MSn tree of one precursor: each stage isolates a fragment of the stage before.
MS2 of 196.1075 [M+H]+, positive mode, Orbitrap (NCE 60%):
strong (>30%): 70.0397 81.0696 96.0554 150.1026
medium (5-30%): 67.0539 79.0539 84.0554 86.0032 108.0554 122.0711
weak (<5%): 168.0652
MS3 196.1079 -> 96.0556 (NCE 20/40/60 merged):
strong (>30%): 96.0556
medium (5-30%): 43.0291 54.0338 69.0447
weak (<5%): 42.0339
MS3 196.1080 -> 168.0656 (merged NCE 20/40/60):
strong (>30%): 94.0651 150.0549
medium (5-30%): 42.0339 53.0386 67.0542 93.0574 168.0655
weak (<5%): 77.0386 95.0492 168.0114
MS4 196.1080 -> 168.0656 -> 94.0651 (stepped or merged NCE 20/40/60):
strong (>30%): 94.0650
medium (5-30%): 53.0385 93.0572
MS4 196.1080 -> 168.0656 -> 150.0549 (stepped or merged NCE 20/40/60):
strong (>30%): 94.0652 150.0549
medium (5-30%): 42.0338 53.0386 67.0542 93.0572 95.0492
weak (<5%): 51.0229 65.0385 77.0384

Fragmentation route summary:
C9H14N3O2+ -(C5H8O2)-> C4H6N3+
Q: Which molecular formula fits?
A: C9H13N3O2
Q: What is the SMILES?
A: O=C(O)C1CCC(c2ncn[nH]2)CC1
